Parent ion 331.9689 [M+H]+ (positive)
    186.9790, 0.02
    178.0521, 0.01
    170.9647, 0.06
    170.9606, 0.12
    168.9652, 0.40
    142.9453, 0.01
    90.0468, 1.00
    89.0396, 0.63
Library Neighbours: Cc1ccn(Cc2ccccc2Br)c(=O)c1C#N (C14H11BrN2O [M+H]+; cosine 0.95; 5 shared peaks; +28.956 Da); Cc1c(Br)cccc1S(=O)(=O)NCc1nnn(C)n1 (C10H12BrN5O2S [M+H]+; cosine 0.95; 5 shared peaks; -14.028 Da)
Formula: C10H10BrN3O3S
Fragments: 168.9652 C7H6Br+; 90.0468 C7H6+; 89.0396 C7H5+
Groups: sulfonamide, benzene ring, aryl bromide
Smiles: Cc1cc(Br)ccc1S(=O)(=O)Nc1nonc1C
Instrument: Bruker timsTOF Pro 2
Collision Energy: 60 eV
Ccs: 162.1
